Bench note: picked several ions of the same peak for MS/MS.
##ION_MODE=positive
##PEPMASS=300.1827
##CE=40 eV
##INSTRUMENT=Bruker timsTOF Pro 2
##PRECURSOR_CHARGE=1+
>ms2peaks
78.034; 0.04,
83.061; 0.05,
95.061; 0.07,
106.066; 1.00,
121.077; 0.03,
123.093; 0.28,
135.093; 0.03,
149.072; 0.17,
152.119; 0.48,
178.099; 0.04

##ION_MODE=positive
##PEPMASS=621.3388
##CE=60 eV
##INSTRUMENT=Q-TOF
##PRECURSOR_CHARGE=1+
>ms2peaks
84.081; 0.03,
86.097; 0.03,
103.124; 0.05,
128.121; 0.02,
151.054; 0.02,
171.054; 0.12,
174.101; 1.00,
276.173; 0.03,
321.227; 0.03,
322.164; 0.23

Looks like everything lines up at 299.1754 from 300.1827 as [M+H]+; 299.1748 from 621.3388 as [2M+Na]+ neutral.
1. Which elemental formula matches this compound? C16H21N5O
2. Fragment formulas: from the [2M+Na]+ precursor, 322.164 C16H21N5NaO+, 174.101 C8H13N3Na+, 171.054 C8H8N2NaO+
3. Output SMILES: CC(NC(=O)N1CCC(c2nccn2C)C1)c1ccccn1
4. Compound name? 3-(1-methyl-1H-imidazol-2-yl)-N-[1-(pyridin-2-yl)ethyl]pyrrolidine-1-carboxamide
